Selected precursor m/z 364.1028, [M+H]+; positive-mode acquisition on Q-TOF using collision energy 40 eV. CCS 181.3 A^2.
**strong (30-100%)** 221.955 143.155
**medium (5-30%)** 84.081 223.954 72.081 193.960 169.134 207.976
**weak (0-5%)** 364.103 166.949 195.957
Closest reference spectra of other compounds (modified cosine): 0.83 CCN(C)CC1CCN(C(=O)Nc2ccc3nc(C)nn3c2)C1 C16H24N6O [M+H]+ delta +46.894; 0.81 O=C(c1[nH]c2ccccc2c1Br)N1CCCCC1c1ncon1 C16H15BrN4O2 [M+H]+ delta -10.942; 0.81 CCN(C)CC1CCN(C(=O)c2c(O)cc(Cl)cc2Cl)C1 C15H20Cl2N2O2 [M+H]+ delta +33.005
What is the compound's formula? C17H22BrN3O
Annotate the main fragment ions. 221.955 C9H5BrNO+, 193.960 C8H5BrN+, 143.155 C8H19N2+, 84.081 C5H10N+, 72.081 C4H10N+
Identify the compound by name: {[1-(4-bromo-1H-indole-2-carbonyl)pyrrolidin-3-yl]methyl}(ethyl)methylamine
SMILES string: CCN(C)CC1CCN(C(=O)c2cc3c(Br)cccc3[nH]2)C1
